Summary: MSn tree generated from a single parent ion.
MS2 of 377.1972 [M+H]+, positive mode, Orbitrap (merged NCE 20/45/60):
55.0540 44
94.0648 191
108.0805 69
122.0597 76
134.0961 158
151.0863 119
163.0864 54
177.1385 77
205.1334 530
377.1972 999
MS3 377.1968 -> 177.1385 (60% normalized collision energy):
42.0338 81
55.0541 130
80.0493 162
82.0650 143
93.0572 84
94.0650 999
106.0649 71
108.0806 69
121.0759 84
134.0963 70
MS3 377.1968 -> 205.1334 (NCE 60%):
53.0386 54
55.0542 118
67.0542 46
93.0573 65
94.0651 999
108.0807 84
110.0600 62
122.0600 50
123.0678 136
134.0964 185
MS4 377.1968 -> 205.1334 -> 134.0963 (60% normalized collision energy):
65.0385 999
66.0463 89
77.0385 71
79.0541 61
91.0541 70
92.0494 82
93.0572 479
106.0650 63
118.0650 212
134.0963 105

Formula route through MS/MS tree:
C22H25N4O2+ -(C11H8N2O2)-> C11H17N2+
C22H25N4O2+ -(C10H8N2O)-> C12H17N2O+
Question: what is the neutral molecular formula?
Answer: C22H24N4O2
Question: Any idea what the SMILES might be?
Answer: Cn1ccc(CN2CCC(n3nc(-c4ccccc4)ccc3=O)CC2)cc1=O
